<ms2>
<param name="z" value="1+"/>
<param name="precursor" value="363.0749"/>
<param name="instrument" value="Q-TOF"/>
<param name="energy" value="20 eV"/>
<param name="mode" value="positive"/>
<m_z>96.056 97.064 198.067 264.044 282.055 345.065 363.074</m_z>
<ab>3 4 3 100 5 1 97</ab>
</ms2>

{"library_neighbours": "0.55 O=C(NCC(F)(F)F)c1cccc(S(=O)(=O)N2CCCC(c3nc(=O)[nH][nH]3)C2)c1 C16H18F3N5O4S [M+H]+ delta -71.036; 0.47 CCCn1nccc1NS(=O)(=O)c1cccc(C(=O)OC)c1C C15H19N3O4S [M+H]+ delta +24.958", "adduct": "[M+H]+", "neutral_mass": "362.0660", "formula": "C13H13F3N4O3S", "fragments": "264.044 C11H10N3O3S+, 96.056 C4H6N3+", "smiles": "Cn1ccc(NS(=O)(=O)c2cccc(C(=O)NCC(F)(F)F)c2)n1"}
